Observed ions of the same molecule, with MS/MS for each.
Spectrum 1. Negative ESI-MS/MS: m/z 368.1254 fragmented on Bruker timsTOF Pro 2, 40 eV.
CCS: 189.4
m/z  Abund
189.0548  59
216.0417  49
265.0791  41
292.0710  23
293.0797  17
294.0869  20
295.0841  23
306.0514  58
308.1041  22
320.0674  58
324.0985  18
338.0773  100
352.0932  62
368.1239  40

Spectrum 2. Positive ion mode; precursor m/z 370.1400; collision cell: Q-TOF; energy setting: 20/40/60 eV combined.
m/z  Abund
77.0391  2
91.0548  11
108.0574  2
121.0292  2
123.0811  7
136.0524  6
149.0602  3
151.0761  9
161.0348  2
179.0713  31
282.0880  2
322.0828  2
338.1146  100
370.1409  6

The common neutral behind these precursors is 369.1327 from 368.1254 as [M-H]-; 369.1327 from 370.1400 as [M+H]+.
1. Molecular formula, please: C19H19N3O5
2. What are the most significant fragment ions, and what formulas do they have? from the [M+H]+ precursor, 338.1146 C18H16N3O4+, 179.0713 C10H11O3+, 151.0761 C9H11O2+, 123.0811 C8H11O+, 91.0548 C7H7+
3. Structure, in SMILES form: COC(=O)c1n[nH]c2ccc(NC(=O)c3cc(OC)c(C)c(OC)c3)cc12
